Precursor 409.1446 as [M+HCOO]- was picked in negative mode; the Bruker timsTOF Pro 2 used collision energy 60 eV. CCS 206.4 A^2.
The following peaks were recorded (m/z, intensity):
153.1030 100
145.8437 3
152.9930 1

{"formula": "C18H24N2O4S", "smiles": "NC(=O)C1C2CCCC2CN1S(=O)(=O)CCc1ccc2c(c1)CCO2"}
